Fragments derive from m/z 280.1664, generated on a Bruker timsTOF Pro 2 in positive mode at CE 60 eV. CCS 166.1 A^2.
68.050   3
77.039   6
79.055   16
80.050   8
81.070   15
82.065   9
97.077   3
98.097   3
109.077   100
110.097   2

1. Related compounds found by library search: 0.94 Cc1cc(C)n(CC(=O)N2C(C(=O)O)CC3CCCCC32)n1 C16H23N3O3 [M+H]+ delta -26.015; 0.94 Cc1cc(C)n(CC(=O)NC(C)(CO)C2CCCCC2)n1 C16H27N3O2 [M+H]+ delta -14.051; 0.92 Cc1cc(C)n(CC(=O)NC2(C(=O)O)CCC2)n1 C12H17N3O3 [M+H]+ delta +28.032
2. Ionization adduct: [M+H]+
3. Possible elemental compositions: C14H21N3O3 (+3.0 ppm), C14H21F4N (-6.8 ppm), C11H25N3O3S (-9.1 ppm); 12 CHNOPSFCl formulas within 10 ppm
4. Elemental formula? C14H21N3O3
5. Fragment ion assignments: 109.077 C6H9N2+; 82.065 C5H8N+; 81.070 C6H9+; 80.050 C5H6N+; 79.055 C6H7+
6. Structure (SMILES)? Cc1cc(C)n(CC(=O)NC2(C(=O)O)CCCCC2)n1
